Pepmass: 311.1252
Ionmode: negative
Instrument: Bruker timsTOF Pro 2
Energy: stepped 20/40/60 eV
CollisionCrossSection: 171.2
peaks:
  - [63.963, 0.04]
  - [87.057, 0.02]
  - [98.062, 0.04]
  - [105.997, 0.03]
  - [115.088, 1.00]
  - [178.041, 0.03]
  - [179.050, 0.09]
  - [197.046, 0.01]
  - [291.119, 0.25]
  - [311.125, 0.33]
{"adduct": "[M-H]-", "neutral_mass": "312.1319", "candidate_formulas": "C12H20ClF3N4 (-1.2 ppm), C12H22F2N2O3S (+1.8 ppm), C17H25ClOS (+3.2 ppm), C15H21FN2O2S (+5.4 ppm), C9H22Cl2N8 (-6.3 ppm); 40 CHNOPSFCl formulas within 10 ppm", "formula": "C12H22F2N2O3S", "fragments": "291.119 C12H20FN2O3S-, 179.050 C5H11N2O3S-, 115.088 C5H11N2O-", "smiles": "CCNC(=O)C(C)NS(=O)(=O)CC1CCCCC1(F)F"}
